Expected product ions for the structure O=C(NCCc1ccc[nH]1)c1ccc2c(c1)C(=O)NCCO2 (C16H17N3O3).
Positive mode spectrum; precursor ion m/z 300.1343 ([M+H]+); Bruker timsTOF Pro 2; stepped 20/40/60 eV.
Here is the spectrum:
{94.066, 100%}
{190.050, 58%}
{147.008, 30%}
{207.078, 20%}
{300.135, 6%}
{93.058, 6%}
{77.039, 5%}
{79.018, 5%}
{162.056, 5%}
{119.013, 3%}
{67.055, 3%}
{78.034, 2%}
{91.020, 2%}
CCS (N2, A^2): 175.4
